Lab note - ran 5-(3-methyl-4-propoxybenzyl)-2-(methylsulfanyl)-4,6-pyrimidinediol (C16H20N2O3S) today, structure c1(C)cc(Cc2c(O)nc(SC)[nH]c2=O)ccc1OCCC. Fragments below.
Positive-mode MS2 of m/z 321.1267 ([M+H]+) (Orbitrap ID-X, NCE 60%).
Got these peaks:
61.010 / 33
74.005 / 17
99.007 / 3
103.032 / 30
129.000 / 3
147.011 / 8
171.022 / 100 C6H7N2O2S+
